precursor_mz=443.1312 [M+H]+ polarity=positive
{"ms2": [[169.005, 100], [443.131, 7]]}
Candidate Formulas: C22H23ClN4O2S (+2.0 ppm), C18H28ClFO7S (+2.5 ppm), C13H24F5N4O3PS (+2.8 ppm); 146 CHNOPSFCl formulas within 5 ppm
Formula: C22H23ClN4O2S
Precursor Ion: C22H24ClN4O2S+
Groups: amide, methoxy, benzene ring, pyridine, piperazine, thiazole, aryl chloride
Smiles: COc1cc(Cl)ccc1C(=O)N1CCN(c2ccc(-c3nc(C)c(C)s3)cn2)CC1
Instrument: Orbitrap ID-X
Collision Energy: NCE 30
